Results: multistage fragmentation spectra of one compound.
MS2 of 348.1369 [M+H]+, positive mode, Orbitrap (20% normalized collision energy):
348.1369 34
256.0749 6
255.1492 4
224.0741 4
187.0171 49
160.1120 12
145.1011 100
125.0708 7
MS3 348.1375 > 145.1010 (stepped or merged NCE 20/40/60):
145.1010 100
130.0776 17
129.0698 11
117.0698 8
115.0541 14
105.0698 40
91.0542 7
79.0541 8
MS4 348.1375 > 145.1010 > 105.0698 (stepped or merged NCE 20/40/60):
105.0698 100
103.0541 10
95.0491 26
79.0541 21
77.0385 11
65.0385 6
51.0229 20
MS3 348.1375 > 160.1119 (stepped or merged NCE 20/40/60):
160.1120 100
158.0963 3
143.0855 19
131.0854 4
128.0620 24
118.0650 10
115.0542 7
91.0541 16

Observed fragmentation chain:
C17H22N3O3S+ -(C6H9N3O3S)-> C11H13+ -(C3H4)-> C8H9+
C17H22N3O3S+ -(C6H8N2O3S)-> C11H14N+
Determine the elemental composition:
C17H21N3O3S
Best-matching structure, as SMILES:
O=S(=O)(c1cnn2c1OCCC2)N1CCCC1c1cccc(C)c1
